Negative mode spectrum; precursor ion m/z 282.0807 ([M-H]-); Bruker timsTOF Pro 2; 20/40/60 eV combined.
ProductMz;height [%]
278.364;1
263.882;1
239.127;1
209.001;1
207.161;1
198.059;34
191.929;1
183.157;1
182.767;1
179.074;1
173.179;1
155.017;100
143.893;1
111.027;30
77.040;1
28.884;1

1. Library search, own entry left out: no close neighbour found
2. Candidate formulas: C13H17NO4S (+0.5 ppm), C9H10F5N5 (+8.3 ppm), C9H17NO9 (-8.3 ppm), C11H20ClFNO2P (-8.6 ppm); 28 CHNOPSFCl formulas within 10 ppm
3. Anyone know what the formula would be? C13H17NO4S
4. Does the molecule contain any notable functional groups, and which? carboxylic acid; amide; morpholine; thiophene
5. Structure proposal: Cc1cc(C(=O)N2CCOC(CC(=O)O)C2)c(C)s1
